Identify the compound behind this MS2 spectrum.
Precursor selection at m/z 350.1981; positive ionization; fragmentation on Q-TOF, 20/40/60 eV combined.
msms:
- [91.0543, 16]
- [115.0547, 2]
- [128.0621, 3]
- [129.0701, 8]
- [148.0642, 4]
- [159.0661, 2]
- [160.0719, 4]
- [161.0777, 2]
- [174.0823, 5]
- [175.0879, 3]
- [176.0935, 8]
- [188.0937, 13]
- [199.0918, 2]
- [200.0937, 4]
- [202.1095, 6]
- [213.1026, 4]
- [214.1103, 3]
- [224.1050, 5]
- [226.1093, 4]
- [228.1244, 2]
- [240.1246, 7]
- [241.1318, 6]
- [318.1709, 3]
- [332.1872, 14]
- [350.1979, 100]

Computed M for [M+H]+: 350.1981 - 1.0073 = 349.1908
Got 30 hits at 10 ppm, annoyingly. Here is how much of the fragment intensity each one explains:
C20H23N5O +1.6 ppm, 84%
C17H24FN5O2 -1.7 ppm, 79%
C18H28N3O2P -3.1 ppm, 70%
C17H27N5OS -8.0 ppm, 65%
Preferred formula C20H23N5O -- +1.6 ppm, RDBE 12, strongest fragment support.
Given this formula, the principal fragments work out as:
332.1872 C20H22N5+, loss of water (H2O)
188.0937 C9H10N5+, loss of C11H14O
176.0935 C8H10N5+, loss of C12H14O
129.0701 C10H9+, loss of C10H15N5O
91.0543 C7H7+, loss of C13H17N5O
For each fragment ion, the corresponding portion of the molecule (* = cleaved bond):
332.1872 *CC1(c2ccccc2)CCCN(c2ncnc3c2ncn3C2CC2)C1
176.0935 *N(*)c1ncnc2c1ncn2C1CC1
Structure: OCC1(c2ccccc2)CCCN(c2ncnc3c2ncn3C2CC2)C1 (C20H23N5O).
